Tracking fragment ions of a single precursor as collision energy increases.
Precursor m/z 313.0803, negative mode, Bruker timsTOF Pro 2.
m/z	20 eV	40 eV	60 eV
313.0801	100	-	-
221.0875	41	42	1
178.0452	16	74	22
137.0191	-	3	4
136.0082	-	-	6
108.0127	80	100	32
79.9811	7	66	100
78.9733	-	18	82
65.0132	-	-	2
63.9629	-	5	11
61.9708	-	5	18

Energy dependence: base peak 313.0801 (C12H17N4O2S2-) at low CE -> 79.9811 (H2NO2S-) at high CE.
1. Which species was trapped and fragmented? [M-H]-
2. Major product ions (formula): 221.0875 C10H13N4S-, 178.0452 C8H8N3S-, 108.0127 C2H6NO2S-, 79.9811 H2NO2S-, 78.9733 HNO2S-, 63.9629 O2S-, 61.9708 NOS-
3. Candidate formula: C12H18N4O2S2
4. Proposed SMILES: CCS(=O)(=O)NCCNc1nc(C)nc2scc(C)c12
